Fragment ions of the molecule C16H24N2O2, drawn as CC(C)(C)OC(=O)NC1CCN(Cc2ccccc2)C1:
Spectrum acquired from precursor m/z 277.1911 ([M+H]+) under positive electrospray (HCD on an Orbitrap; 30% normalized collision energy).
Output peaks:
- abundant, > 30 %: 221.1285 / 91.0541
- less abundant, 5–30 %: 177.1387 / 129.0658
- low abundance, ≤ 5 %: 160.1120 / 68.0494
